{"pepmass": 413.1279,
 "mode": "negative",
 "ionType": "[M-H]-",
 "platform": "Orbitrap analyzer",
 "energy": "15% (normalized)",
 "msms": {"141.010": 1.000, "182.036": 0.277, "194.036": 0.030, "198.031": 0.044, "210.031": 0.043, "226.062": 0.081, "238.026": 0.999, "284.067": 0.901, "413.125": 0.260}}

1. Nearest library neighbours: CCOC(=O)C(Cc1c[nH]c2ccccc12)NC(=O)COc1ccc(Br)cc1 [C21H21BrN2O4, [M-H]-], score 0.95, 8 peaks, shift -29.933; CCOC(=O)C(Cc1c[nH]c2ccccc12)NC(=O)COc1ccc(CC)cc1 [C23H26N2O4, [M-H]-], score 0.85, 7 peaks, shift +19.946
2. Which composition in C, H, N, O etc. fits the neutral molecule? C22H23ClN2O4
3. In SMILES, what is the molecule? CCOC(=O)C(Cc1c[nH]c2ccccc12)NC(=O)COc1ccc(Cl)c(C)c1
